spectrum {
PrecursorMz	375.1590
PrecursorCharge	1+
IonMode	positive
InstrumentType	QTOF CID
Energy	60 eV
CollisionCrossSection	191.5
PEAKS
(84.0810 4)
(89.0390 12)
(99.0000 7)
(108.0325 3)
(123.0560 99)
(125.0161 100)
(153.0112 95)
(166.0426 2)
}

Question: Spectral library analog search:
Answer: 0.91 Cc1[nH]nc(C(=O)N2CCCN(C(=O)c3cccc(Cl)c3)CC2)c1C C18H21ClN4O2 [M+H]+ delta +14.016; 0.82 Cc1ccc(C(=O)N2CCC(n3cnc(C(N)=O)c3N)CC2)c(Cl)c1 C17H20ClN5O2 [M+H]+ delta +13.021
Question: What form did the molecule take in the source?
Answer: [M+H]+
Question: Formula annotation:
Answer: C19H23ClN4O2
Question: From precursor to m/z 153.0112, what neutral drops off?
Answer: C11H18N4O
Question: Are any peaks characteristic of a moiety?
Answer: 125.0161 = chlorobenzyl
Question: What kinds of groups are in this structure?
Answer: amide, benzene ring, pyrrolidine, pyrazole, aryl chloride
Question: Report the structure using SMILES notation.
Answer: CCc1cc(C(=O)N2CC(NC(=O)c3c(C)cccc3Cl)CC2C)[nH]n1
